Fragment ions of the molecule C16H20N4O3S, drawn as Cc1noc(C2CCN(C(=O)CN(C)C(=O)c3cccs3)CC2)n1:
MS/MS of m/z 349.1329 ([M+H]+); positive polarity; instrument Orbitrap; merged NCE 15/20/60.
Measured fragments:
110.9897:100 154.0320:20 182.0270:89
